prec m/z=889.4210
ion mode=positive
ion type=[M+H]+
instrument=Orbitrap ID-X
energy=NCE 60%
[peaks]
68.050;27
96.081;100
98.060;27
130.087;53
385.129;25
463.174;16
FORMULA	C49H54F2N8O6
FRAGMENTS	130.087 C6H12NO2+
SMILES	COC(=O)NC(C(=O)N1CC2(CC2)CC1c1ncc(-c2ccc3c(c2)C(F)(F)c2cc(-c4ccc5nc(C6C7CCC(C7)N6C(=O)C(NC(=O)OC)C(C)C)[nH]c5c4)ccc2-3)[nH]1)C(C)C
NAME	Ledipasvir
